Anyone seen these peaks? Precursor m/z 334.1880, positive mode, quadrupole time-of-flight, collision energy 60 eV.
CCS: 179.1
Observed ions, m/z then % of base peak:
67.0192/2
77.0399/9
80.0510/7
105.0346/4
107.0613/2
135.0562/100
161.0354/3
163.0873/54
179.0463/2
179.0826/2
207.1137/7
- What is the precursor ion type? [M+H]+
- Predicted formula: C16H23N5O3
- Groups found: amide; pyrazole
- Canonical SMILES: CCn1nc(C(=O)N(C)Cc2nc(C)no2)c2c1C(C)OC(C)C2
